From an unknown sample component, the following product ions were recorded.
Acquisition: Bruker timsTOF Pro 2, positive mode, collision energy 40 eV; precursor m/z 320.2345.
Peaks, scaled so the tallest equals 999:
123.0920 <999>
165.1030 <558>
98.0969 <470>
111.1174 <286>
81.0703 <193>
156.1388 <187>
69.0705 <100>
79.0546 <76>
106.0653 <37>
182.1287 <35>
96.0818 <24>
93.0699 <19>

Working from [M+H]+: M = 320.2345 - 1.0073 = 319.2272 Da.
Got 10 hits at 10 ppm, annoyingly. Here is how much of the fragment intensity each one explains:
C11H29N9S +1.8 ppm, 73%
C18H29N3O2 +3.9 ppm, 99%
C11H26FN9O +8.7 ppm, 79%
Best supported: C18H29N3O2, mass error +3.9 ppm, RDBE 6.
The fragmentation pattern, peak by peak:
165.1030 C9H13N2O+, loss of C9H17NO
156.1388 C9H18NO+, loss of C9H12N2O
123.0920 C7H11N2+, loss of C11H19NO2
111.1174 C8H15+, loss of C10H15N3O2
106.0653 C7H8N+, loss of C11H22N2O2
98.0969 C6H12N+, loss of C12H18N2O2
81.0703 C6H9+, loss of C12H21N3O2
79.0546 C6H7+, loss of C12H23N3O2
69.0705 C5H9+, loss of C13H21N3O2
Structure: Cc1nc(C2(NC(=O)C(C)CC3CCCC3)CCCCC2)no1 (C18H29N3O2).
